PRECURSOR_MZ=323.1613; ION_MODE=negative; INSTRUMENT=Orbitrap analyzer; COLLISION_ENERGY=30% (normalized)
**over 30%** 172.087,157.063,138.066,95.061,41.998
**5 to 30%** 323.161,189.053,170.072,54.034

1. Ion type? [M-H]-
2. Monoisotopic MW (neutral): 324.1699
3. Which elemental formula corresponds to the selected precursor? C17H19N6O-
4. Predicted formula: C17H20N6O
5. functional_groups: amide; benzene ring; pyrazole
6. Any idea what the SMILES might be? c1ccccc1-c1nnc(CCNC(=O)c2cc(C)nn2C)n1C
